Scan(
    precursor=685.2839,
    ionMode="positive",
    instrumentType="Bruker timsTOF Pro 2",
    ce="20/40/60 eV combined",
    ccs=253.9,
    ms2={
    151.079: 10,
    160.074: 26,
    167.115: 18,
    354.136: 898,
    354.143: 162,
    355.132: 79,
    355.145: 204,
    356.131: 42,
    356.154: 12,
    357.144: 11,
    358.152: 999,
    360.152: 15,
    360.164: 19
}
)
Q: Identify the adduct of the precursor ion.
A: [2M+Na]+
Q: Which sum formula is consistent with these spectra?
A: C16H21N5OS
Q: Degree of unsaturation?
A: 9
Q: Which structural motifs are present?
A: amide; tertiary amine; thiophene
Q: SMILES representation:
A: O=C(CN1CCn2c(nnc2C2CC2)C1)NCCc1ccsc1
